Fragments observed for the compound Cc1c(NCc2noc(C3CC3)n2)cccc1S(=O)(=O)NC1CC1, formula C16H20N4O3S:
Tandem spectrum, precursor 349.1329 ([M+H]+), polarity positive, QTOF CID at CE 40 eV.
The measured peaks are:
strong (>30%): 119.0732 [C8H9N+] 120.0813 [C8H10N+] 144.0706 160.0893 161.0948
medium (5-30%): 91.0550 [C7H7+] 132.0714 133.0762 134.0874 143.0608 145.0785 159.0923
CCS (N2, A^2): 183.2
